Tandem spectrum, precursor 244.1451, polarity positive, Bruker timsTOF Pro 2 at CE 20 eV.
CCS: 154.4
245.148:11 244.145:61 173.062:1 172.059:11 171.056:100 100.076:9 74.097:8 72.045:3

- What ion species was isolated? [M+H]+
- State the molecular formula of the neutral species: C14H17N3O
- Compound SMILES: CCN(CC)C(=O)c1c[nH]nc1-c1ccccc1
